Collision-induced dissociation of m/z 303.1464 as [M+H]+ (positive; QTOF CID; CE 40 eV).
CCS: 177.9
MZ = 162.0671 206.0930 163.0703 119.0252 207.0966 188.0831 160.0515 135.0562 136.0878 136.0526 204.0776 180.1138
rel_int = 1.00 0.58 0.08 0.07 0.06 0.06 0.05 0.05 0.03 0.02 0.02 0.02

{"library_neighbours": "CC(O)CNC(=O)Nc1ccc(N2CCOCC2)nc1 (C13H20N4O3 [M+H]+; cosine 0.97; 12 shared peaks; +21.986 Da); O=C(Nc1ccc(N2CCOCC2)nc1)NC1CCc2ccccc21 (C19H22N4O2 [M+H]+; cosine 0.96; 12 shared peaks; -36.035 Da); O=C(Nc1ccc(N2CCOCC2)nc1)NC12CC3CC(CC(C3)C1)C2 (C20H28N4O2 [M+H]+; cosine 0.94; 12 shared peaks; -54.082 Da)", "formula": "C15H18N4O3", "groups": "urea; pyridine; morpholine; furan", "smiles": "n1cc(NC(=O)NCc2ccoc2)ccc1N1CCOCC1"}
